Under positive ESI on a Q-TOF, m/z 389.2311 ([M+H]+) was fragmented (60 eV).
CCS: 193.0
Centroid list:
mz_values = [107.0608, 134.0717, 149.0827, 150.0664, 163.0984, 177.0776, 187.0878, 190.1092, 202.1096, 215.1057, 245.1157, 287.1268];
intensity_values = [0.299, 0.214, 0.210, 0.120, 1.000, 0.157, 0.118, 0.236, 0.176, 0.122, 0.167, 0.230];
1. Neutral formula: C19H28N6O3
2. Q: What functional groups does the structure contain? methoxy; imidazole; pyrazole; pyrimidine
3. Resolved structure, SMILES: COCCn1c(=O)c2c(nc(-n3nc(C)cc3C)n2CCC(C)C)n(C)c1=O
